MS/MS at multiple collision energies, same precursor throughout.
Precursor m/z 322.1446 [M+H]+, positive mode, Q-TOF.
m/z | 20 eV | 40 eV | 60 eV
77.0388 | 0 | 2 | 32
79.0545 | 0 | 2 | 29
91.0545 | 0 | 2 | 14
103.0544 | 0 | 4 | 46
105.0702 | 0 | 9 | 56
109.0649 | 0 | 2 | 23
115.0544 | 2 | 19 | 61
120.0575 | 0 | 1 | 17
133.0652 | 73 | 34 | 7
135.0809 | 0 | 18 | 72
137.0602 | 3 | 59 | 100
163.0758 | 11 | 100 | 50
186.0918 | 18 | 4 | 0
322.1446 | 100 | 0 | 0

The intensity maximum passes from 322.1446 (C20H20NO3+) at low energy to 137.0602 (C8H9O2+) at high energy.
- Which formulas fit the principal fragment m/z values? 186.0918 C12H12NO+; 163.0758 C10H11O2+; 137.0602 C8H9O2+; 135.0809 C9H11O+; 133.0652 C9H9O+; 120.0575 C8H8O+; 115.0544 C9H7+; 109.0649 C7H9O+
- Molecular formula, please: C20H19NO3
- Write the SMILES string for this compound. C(=O)(NCC#Cc1ccccc1)C1COc2cc(OC)ccc2C1
